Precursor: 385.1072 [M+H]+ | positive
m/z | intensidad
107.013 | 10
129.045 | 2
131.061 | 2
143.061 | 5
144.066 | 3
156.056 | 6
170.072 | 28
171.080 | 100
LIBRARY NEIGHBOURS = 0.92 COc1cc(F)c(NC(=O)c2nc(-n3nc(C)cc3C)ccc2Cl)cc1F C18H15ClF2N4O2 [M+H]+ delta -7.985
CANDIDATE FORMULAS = C16H26ClFO3S2 (+0.9 ppm), C19H17ClN4O3 (+2.6 ppm), C11H21ClN6O5S (+4.3 ppm), C13H16N6O8 (-7.9 ppm); 173 CHNOPSFCl formulas within 10 ppm
FORMULA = C19H17ClN4O3
GROUPS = amide, benzene ring, pyridine, pyrazole, aryl chloride
SMILES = Cc1cc(C)n(-c2ccc(Cl)c(C(=O)Nc3ccc4c(c3)OCCO4)n2)n1
INSTRUMENT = Bruker timsTOF Pro 2
COLLISION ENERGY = 60 eV
CCS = 192.4
